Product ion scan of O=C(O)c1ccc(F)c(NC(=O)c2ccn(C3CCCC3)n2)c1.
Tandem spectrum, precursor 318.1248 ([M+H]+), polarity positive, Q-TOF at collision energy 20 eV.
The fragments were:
95.024;0.093 <C4H3N2O+> | 138.035;0.078 <C7H5FNO+> | 163.087;1.000
CCS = 178.0
